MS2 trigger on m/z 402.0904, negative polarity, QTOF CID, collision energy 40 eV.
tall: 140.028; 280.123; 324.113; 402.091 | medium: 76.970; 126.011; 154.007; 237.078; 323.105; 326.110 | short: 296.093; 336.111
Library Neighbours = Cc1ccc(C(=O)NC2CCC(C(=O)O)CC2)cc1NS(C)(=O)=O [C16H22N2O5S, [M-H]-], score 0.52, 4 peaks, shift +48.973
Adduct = [M-H]-
Formula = C16H22ClN3O5S
Precursor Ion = C16H21ClN3O5S-
Smiles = COC(=O)N1CCC(CNC(=O)c2ccc(Cl)c(NS(C)(=O)=O)c2)CC1
